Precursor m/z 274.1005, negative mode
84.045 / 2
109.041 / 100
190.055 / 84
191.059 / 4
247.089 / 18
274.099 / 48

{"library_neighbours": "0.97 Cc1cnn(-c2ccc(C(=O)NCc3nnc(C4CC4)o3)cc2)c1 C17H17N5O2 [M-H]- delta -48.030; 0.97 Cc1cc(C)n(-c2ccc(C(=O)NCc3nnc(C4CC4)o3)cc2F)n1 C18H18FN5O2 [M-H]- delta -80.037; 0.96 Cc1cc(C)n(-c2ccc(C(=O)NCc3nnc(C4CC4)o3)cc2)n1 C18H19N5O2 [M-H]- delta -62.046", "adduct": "[M-H]-", "formula": "C14H14FN3O2", "fragments": "247.089 C13H12FN2O2-; 109.041 C5H5N2O-", "smiles": "c1(C(=O)NCc2nnc(C3CC3)o2)cc(C)cc(F)c1", "instrument": "Bruker timsTOF Pro 2", "collision_energy": "stepped 20/40/60 eV", "ccs": "169.6"}
